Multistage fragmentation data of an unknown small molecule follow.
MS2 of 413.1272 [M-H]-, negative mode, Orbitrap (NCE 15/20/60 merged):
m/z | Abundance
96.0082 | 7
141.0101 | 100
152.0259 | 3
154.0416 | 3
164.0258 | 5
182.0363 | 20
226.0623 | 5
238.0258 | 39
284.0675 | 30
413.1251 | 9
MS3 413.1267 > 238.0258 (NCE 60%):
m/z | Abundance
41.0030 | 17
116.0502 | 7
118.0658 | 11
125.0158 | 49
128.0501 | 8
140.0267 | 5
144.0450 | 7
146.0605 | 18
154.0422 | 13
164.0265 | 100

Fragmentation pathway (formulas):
C22H22ClN2O4- -(C11H13NO)-> C11H9ClNO3-
{"formula": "C22H23ClN2O4", "smiles": "CCOC(=O)C(Cc1c[nH]c2ccccc12)NC(=O)COc1ccc(Cl)c(C)c1"}
